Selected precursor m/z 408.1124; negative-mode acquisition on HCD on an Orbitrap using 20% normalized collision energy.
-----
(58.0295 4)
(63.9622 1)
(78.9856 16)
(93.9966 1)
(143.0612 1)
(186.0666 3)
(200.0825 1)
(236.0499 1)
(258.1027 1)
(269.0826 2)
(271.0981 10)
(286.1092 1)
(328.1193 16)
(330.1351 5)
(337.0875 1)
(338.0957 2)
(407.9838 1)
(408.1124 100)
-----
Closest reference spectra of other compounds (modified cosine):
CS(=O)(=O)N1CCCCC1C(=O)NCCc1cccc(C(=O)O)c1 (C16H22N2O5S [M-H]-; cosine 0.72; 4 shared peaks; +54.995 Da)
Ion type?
[M-H]-
Uncharged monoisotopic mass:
409.1209
Molecular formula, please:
C20H19N5O3S
Structure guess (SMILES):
CC(=O)N1N=C(c2ccccc2NS(C)(=O)=O)CC1c1cccc2nccnc12
